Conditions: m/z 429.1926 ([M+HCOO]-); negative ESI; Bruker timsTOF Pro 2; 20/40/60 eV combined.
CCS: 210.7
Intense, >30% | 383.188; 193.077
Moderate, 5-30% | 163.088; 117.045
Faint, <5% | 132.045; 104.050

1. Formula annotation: C24H24N4O
2. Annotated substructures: urea; benzene ring; imidazole
3. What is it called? 1-{1-[4-(1H-1,3-benzodiazol-1-yl)phenyl]ethyl}-3-benzyl-1-methylurea
4. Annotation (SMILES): CC(c1ccc(-n2cnc3ccccc32)cc1)N(C)C(=O)NCc1ccccc1
